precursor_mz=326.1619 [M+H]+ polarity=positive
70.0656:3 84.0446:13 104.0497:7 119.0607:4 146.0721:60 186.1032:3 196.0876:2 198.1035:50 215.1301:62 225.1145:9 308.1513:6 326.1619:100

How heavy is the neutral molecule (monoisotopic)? 325.1539. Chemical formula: C17H19N5O2. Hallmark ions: 70.0656 = pyrrolinium (proline/pyrrolidine immonium). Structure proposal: C1(c2nc(-c3ccccc3)n[nH]2)CCCN1C(=O)C1CCC(=O)N1. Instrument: Bruker timsTOF Pro 2. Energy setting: stepped 20/40/60 eV. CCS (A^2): 178.5.
